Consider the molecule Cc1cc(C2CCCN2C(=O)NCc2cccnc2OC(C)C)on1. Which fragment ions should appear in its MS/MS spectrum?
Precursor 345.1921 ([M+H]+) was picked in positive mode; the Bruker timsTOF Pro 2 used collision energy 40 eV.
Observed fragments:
70.0650|12 [C4H8N+] 80.0493|9 [C5H6N+] 82.0287|15 [C4H4NO+] 95.0495|4 [C6H7O+] 108.0447|100 [C6H6NO+]
108.0812|6 [C7H10N+] 124.0760|7 [C7H10NO+] 136.0760|14 [C8H10NO+] 153.1028|50 [C8H13N2O+] 179.0824|5 [C9H11N2O2+]
